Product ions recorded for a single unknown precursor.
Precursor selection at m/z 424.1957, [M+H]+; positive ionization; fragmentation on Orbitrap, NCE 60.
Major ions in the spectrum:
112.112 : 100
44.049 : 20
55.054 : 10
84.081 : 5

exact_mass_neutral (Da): 423.1882
Any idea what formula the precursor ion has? C20H25F3N5O2+
Fragment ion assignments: 112.112 C7H14N+, 84.081 C5H10N+, 55.054 C4H7+, 44.049 C2H6N+
What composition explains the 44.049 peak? C2H6N+
Neutral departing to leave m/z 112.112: C13H11F3N4O2
Diagnostic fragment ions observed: 84.081 = tetrahydropyridinium (piperidine type)
Based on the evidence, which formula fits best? C20H24F3N5O2
What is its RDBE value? 10
Contained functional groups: amide, tertiary amine, benzene ring, piperidine, pyrazole, aryl fluoride
Top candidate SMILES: CC1CCCCN1CC(=O)Nc1ccc(F)c(NC(=O)c2cnn(C)c2C(F)F)c1
